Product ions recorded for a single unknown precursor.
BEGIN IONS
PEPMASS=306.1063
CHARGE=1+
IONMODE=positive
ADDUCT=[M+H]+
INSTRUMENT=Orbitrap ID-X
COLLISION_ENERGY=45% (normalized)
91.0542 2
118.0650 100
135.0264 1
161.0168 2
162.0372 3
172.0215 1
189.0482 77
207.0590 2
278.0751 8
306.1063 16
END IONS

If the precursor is [M+H]+, then M = 306.1063 - 1.0073 = 305.0990 Da.
Formula: C18H15N3S, +1.2 ppm, RDBE 13 (one of 22 candidates at 5 ppm).
Fragment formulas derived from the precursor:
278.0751 C16H12N3S+, loss of ethylene (C2H4)
189.0482 C10H9N2S+, loss of C8H7N
118.0650 C8H8N+, loss of C10H8N2S
Solution: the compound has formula C18H15N3S and SMILES N#Cc1c(N=Cc2c[nH]c3ccccc23)sc2c1CCCC2.
